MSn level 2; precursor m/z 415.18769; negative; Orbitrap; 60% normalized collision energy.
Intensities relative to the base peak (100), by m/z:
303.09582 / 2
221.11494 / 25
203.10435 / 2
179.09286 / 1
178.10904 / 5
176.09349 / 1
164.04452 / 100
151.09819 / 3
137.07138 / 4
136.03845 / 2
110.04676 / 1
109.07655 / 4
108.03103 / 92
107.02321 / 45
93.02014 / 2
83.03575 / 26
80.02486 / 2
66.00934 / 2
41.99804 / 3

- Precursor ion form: [M-H]-
- Molecular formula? C23H24N6O2
- Proposed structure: CC(C)CC(NC(=O)Cc1ccc(-c2ccccc2)cc1)c1nc(-c2ncn[nH]2)no1
